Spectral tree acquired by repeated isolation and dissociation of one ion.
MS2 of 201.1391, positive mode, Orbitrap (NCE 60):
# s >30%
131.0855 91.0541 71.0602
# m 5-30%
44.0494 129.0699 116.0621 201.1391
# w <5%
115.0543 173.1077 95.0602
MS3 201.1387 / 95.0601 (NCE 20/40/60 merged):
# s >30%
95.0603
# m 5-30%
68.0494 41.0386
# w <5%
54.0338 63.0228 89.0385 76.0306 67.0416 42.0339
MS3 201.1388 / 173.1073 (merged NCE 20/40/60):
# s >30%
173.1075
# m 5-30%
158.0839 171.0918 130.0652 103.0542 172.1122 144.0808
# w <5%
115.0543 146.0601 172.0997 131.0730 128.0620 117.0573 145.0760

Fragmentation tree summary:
C13H17N2+, minus C8H10 gives C5H7N2+
C13H17N2+, minus C2H4 gives C11H13N2+
adduct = [M+H]+
formula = C13H16N2
class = Benzenoids > Tetralins
smiles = c1ccc2c(c1)CCCC2C1=NCCN1
name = Lopac-T-4264
